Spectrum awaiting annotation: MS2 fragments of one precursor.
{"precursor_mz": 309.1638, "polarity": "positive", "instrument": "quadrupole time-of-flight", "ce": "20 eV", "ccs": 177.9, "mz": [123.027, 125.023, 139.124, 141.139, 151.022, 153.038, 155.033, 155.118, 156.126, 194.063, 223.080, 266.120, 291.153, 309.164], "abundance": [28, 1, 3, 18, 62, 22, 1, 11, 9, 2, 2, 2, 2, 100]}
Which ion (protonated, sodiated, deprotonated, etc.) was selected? [M+H]+. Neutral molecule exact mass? 308.1558. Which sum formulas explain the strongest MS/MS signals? 153.038 C8H9OS+, 151.022 C8H7OS+, 123.027 C7H7S+. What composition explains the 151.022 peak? C8H7OS+. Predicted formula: C16H24N2O2S. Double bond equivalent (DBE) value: 6. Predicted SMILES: CCC(O)CN1CCN(C(=O)c2sccc2C2CC2)CC1.
